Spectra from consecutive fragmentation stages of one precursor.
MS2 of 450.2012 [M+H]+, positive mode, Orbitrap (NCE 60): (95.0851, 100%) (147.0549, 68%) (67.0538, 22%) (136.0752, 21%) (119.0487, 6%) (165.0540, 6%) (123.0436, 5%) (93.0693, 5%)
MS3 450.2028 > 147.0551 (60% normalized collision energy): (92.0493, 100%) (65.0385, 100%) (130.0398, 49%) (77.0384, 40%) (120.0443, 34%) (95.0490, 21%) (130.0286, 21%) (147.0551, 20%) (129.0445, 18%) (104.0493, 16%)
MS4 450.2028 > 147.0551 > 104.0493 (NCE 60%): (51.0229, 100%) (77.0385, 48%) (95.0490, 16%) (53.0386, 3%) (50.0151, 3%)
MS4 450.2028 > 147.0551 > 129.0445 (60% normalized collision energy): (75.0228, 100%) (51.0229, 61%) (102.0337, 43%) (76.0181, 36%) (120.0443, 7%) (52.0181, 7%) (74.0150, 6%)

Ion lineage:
C25H28N3O5+ -(C17H21NO4)-> C8H7N2O+ -(CHNO)-> C7H6N+
C25H28N3O5+ -(C17H21NO4)-> C8H7N2O+ -(H2O)-> C8H5N2+
Formula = C25H27N3O5
Smiles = O=C(NC(Cc1ccc(O)cc1)C(=O)O)C1CCC(Cn2cnc3ccccc3c2=O)CC1
